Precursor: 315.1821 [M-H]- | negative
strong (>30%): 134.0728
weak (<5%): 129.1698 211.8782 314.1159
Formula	C17H24N4O2
Fragments	134.0728 C7H8N3-
Groups	amide; piperidine; pyrimidine
Smiles	CCCC(=O)N1CCCC(C(=O)Nc2cnc(C3CC3)nc2)C1
Instrument	Bruker timsTOF Pro 2
Collision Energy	60 eV
Ccs	206.0
